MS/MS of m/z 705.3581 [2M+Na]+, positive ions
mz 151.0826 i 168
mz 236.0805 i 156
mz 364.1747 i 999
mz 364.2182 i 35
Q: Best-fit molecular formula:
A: C18H23N5O2
Q: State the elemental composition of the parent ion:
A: C36H46N10NaO4+
Q: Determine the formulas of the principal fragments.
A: 364.1747 C18H23N5NaO2+, 236.0805 C12H11N3NaO+
Q: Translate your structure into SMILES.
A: Cc1cc(NC(=O)N2CCC(C(N)=O)CC2)n(Cc2ccccc2)n1
Q: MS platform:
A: Bruker timsTOF Pro 2
Q: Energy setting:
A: 60 eV
Q: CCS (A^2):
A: 252.1
